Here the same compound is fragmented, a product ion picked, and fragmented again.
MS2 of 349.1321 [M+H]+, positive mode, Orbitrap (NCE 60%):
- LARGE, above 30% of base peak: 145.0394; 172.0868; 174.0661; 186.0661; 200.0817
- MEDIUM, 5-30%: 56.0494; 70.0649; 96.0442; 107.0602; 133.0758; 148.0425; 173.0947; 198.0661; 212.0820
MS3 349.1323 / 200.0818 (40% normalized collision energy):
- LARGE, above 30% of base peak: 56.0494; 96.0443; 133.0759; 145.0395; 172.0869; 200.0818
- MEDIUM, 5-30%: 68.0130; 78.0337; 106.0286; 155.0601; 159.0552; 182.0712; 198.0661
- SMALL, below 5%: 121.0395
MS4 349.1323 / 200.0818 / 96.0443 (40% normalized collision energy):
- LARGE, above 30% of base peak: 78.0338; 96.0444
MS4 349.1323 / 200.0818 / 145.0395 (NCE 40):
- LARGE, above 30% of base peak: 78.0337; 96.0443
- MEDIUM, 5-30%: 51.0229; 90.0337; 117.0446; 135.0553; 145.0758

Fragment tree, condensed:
C16H21N4O3S+, minus C5H11NO2S gives C11H10N3O+, minus C3H5N gives C8H5N2O+
{"formula": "C16H20N4O3S", "smiles": "CN(CC1CN(c2cc(=O)n3ccccc3n2)C1)S(=O)(=O)C1CC1", "name": "N-methyl-N-[(1-{4-oxo-4H-pyrido[1,2-a]pyrimidin-2-yl}azetidin-3-yl)methyl]cyclopropanesulfonamide"}
